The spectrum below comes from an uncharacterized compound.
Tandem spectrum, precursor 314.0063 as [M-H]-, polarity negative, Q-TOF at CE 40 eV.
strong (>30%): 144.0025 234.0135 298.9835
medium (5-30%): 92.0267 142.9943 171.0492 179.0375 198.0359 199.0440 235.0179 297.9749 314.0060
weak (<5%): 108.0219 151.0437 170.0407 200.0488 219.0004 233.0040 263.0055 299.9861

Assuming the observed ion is [M-H]-, M is 314.0063 + 1.0073 = 315.0136 Da.
Only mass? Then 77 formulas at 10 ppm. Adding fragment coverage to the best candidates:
C13H11ClFNO3S +1.1 ppm, 99%
C12H11FNO4PS +1.7 ppm, 99%
C9H12F2NO5PS -1.9 ppm, 99%
C10H12ClF2NO4S -2.5 ppm, 99%
Fragment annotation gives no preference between C13H11ClFNO3S and C12H11FNO4PS; C13H11ClFNO3S is the formula (+1.1 ppm, RDBE 8).
The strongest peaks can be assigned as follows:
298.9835 C12H7ClFNO3S-, loss of a methyl radical (CH3)
297.9749 C12H6ClFNO3S-, loss of CH4
263.0055 C12H6FNO3S-, loss of CH4Cl
144.0025 C6H4ClFN-, loss of C7H6O3S
In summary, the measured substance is COc1cccc(S(=O)(=O)Nc2ccc(F)c(Cl)c2)c1, of composition C13H11ClFNO3S.
